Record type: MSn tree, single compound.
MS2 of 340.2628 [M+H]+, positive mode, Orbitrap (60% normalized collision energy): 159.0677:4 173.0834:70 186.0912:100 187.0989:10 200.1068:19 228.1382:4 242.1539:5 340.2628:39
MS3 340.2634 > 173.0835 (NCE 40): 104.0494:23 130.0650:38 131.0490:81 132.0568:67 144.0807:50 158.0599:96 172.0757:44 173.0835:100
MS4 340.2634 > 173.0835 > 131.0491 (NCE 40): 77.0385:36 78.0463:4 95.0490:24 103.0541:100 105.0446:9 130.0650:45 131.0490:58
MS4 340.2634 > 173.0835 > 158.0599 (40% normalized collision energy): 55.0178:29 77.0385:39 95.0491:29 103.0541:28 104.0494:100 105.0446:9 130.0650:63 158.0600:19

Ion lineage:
C23H34NO+ -(C12H23)-> C11H11NO+ -(C2H4N)-> C9H7O+
C23H34NO+ -(C12H23)-> C11H11NO+ -(CH3)-> C10H8NO+
Question: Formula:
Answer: C23H33NO
Question: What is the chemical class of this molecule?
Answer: Quinolines and derivatives
Question: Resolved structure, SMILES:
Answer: CCCCC=CCCCCCCCc1cc(=O)c2ccccc2n1C
Question: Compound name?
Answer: Evocarpine
